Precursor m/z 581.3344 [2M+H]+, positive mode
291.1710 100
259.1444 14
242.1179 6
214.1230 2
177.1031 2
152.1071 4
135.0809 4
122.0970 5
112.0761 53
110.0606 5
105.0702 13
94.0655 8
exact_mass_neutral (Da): 290.1630. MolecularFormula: C16H22N2O3. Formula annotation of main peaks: 291.1710 C16H23N2O3+, 259.1444 C15H19N2O2+, 242.1179 C15H16NO2+, 122.0970 C8H12N+, 112.0761 C6H10NO+, 110.0606 C6H8NO+, 105.0702 C8H9+, 94.0655 C6H8N+. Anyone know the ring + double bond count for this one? 7. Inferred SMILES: C(OC)c1cccc(CNC(=O)C2CC3OCCC3N2)c1. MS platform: Bruker timsTOF Pro 2. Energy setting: stepped 20/40/60 eV. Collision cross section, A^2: 228.2.
